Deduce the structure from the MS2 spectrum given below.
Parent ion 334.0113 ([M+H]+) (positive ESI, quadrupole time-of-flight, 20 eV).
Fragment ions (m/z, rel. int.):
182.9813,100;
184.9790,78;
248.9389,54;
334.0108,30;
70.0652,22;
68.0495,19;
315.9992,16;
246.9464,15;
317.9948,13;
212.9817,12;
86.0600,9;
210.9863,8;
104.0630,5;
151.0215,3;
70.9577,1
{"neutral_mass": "333.0034", "precursor_ion": "C12H17BrNO3S+", "fragments": "315.9992 C12H15BrNO2S+; 182.9813 C8H8Br+; 86.0600 C4H8NO+; 70.0652 C4H8N+; 68.0495 C4H6N+", "neutral_losses": "H2O (water) to 315.9992", "diagnostic_ions": "70.0652 = pyrrolinium (proline/pyrrolidine immonium)", "formula": "C12H16BrNO3S", "rdbe": "5", "groups": "alcohol; sulfonamide; benzene ring; pyrrolidine; aryl bromide", "smiles": "c1(Br)cc(C)c(S(=O)(=O)N2CCC(O)C2)c(C)c1"}
